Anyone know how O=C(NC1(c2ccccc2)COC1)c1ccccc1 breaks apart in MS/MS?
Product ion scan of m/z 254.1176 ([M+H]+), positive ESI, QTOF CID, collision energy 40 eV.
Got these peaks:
77.0401 908
79.0559 119
91.0555 44
103.0551 168
104.0506 215
105.0348 999
105.0710 214
115.0551 148
122.0607 55
